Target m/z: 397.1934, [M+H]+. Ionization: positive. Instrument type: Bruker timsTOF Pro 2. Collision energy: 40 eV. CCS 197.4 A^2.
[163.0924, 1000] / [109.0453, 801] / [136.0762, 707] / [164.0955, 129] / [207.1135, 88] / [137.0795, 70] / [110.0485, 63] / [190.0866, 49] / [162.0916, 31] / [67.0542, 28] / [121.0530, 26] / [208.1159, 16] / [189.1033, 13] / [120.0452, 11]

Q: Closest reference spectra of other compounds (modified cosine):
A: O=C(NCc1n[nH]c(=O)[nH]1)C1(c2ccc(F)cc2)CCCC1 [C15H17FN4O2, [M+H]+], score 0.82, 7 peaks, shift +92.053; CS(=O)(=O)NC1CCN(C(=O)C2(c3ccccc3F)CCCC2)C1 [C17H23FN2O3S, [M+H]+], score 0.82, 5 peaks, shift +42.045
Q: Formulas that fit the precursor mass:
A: C16H31ClFN4O2P (+1.0 ppm), C20H32ClF3S (-1.0 ppm), C23H25FN2O3 (+3.0 ppm), C16H28N8S2 (-4.3 ppm), C15H29FN4O5S (+4.7 ppm); 88 CHNOPSFCl formulas within 10 ppm
Q: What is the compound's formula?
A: C23H25FN2O3
Q: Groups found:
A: amide; lactam; methoxy; benzene ring; aryl fluoride
Q: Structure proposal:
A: C1CCCC1(C(=O)NC1CCN(c2ccccc2OC)C1=O)c1ccc(F)cc1
Q: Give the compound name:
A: 1-(4-fluorophenyl)-N-[1-(2-methoxyphenyl)-2-oxopyrrolidin-3-yl]cyclopentane-1-carboxamide
